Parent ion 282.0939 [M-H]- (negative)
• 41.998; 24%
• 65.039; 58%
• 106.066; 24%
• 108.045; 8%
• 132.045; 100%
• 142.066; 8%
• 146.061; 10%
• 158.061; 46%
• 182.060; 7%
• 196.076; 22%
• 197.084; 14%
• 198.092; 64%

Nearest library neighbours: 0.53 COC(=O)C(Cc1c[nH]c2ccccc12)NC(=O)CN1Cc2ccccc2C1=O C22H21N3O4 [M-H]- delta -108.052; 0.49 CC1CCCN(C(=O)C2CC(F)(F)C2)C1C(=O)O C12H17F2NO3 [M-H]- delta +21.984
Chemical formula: C14H15F2NO3
Molecular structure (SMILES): CC(F)(F)C1(C(=O)Nc2cccc(CC(=O)O)c2)CC1
Instrument: Orbitrap ID-X
Which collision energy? NCE 60
